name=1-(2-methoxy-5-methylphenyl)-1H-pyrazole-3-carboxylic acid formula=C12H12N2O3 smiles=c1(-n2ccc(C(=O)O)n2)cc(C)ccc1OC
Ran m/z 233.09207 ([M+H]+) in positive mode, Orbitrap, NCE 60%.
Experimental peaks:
143.06044,100 [C9H7N2+] | 157.03973,40 [C9H5N2O+] | 117.05729,38 | 129.04470,34 | 172.06330,21 [C10H8N2O+] | 218.06875,21 [C11H10N2O3+] | 155.06045,19 [C10H7N2+] | 144.06831,18 [C9H8N2+] | 90.04635,16 [C7H6+] | 171.05539,13 [C10H7N2O+] | 200.05809,12 [C11H8N2O2+] | 116.04948,10 | 156.06830,9 [C10H8N2+] | 142.05261,8 [C9H6N2+] | 91.05418,8 [C7H7+] | 79.05415,5 [C6H7+]
